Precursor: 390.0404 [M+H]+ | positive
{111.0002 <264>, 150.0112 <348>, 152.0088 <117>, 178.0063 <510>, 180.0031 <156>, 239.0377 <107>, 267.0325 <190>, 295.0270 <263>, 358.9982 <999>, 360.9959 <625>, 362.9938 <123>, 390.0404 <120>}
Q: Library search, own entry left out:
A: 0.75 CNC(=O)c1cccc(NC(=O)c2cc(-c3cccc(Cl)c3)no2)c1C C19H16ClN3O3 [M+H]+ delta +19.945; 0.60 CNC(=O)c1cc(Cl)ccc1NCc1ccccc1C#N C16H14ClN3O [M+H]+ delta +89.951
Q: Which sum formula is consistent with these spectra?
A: C18H13Cl2N3O3
Q: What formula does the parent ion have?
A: C18H14Cl2N3O3+
Q: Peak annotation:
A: 358.9982 C17H9Cl2N2O3+, 178.0063 C9H5ClNO+, 150.0112 C8H5ClN+
Q: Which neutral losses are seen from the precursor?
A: CH5N (methylamine) to 358.9982
Q: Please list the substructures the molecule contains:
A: amide; benzene ring; aryl chloride
Q: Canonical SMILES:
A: CNC(=O)c1ccc(Cl)c(NC(=O)c2cc(-c3cccc(Cl)c3)no2)c1
Q: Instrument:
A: Bruker timsTOF Pro 2
Q: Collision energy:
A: stepped 20/40/60 eV
Q: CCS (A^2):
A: 202.0
